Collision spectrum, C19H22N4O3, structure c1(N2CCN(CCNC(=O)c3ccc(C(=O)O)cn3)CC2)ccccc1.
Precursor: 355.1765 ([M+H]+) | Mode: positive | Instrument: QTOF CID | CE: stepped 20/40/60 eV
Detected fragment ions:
120.082=2 (C8H10N+), 122.025=30 (C6H4NO2+), 140.035=4, 149.035=35 (C7H5N2O2+), 150.019=10 (C7H4NO3+), 163.124=4 (C10H15N2+), 193.061=85 (C9H9N2O3+), 355.177=100 (C19H23N4O3+)
